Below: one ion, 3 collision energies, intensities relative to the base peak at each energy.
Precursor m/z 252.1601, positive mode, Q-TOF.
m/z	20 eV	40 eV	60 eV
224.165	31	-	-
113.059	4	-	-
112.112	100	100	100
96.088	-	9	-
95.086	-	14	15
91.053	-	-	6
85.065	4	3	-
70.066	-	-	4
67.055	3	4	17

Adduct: [M+H-CH3OH]+
Formula: C15H25NO4
Smiles: C1CCCCC(NC(=O)C2CCOCC2)(C(=O)OC)C1
